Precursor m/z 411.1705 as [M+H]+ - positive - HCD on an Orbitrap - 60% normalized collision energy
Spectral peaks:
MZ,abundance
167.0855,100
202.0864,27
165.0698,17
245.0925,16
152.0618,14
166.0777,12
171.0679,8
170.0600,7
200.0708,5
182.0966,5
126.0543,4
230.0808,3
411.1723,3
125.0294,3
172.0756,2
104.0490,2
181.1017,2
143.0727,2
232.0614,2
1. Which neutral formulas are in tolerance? C13H29F3N4O3S2 (-0.2 ppm), C26H22N2O3 (+0.4 ppm), C15H25ClF2N6O3 (-3.0 ppm); 71 CHNOPSFCl formulas within 5 ppm
2. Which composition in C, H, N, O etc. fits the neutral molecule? C26H22N2O3
3. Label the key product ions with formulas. 202.0864 C12H12NO2+, 167.0855 C13H11+, 165.0698 C13H9+
4. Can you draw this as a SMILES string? COc1cc(=O)n(-c2ccccc2)cc1C(=O)NC(c1ccccc1)c1ccccc1
